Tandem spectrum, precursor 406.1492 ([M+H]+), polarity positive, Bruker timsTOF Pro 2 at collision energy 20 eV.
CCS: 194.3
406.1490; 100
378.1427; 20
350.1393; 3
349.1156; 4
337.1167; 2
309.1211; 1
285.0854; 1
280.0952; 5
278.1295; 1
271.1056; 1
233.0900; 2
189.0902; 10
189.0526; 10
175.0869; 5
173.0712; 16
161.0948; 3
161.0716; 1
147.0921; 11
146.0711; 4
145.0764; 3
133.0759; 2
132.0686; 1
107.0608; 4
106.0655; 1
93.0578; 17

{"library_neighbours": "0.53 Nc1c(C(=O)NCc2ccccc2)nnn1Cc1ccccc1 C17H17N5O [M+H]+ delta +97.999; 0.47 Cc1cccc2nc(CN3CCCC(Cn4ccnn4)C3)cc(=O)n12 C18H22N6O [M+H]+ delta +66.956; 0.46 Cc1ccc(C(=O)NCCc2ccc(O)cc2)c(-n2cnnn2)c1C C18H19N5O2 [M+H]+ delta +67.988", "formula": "C19H18F3N5O2", "precursor_ion": "C19H19F3N5O2+", "smiles": "Cc1c(C(=O)NCc2cccc(OCC(F)(F)F)c2)nnn1Cc1ccncc1", "name": "5-methyl-1-[(pyridin-4-yl)methyl]-N-{[3-(2,2,2-trifluoroethoxy)phenyl]methyl}-1H-1,2,3-triazole-4-carboxamide"}
